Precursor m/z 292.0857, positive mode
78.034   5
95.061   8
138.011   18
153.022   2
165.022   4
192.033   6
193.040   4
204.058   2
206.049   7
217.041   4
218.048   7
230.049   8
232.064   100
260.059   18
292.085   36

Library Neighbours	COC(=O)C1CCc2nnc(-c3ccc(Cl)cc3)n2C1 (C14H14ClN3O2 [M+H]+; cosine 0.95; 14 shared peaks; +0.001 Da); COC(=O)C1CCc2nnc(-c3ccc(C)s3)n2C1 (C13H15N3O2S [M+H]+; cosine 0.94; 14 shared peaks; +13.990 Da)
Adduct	[M+H]+
Candidate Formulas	C14H14ClN3O2 (+3.3 ppm), C9H11F6N3O (-7.6 ppm), C11H18ClN3O2S (-8.3 ppm); 42 CHNOPSFCl formulas within 10 ppm
Formula	C14H14ClN3O2
Rdbe	9
Smiles	COC(=O)C1CCc2nnc(-c3cccc(Cl)c3)n2C1
Name	methyl 3-(3-chlorophenyl)-5H,6H,7H,8H-[1,2,4]triazolo[4,3-a]pyridine-6-carboxylate
Instrument	Bruker timsTOF Pro 2
Collision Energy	40 eV
